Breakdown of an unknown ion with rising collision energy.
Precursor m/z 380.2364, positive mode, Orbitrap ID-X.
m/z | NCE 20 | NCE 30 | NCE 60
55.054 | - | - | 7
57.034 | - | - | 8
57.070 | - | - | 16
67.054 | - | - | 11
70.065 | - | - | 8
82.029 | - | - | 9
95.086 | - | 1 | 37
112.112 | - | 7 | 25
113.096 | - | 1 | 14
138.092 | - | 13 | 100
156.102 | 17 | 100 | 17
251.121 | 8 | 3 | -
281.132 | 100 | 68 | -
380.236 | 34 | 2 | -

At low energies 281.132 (C14H21N2O2S+) dominates the spectrum; 138.092 (C8H12NO+) does so at high energies.
What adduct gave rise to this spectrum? [M+H]+
Note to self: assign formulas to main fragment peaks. 281.132 C14H21N2O2S+; 156.102 C8H14NO2+; 138.092 C8H12NO+; 113.096 C7H13O+; 112.112 C7H14N+; 95.086 C7H11+; 67.054 C5H7+; 57.070 C4H9+
Chemical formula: C20H33N3O2S
Structure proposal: CC1CCN(C(CNC(=O)N2CCC(O)C(C)(C)C2)c2cccs2)CC1
